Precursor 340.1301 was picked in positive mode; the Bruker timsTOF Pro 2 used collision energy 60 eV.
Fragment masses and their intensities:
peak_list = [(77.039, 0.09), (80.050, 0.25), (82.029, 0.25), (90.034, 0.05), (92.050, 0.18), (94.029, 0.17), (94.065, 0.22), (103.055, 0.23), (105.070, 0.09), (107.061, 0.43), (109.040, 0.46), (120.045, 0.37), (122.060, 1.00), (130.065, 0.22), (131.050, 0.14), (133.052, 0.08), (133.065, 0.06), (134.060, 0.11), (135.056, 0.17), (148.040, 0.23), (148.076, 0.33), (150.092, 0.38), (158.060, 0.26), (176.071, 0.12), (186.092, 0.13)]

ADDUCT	[M+H]+
NEUTRAL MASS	339.1219
PRECURSOR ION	C18H18N3O4+
FRAGMENTS	150.092 C9H12NO+; 122.060 C7H8NO+; 120.045 C7H6NO+; 109.040 C5H5N2O+; 107.061 C6H7N2+
FORMULA	C18H17N3O4
RDBE	12
GROUPS	amide, phenol, benzene ring, furan
SMILES	O=C(CCc1nc(-c2ccoc2)no1)N1CCCc2cccc(O)c21
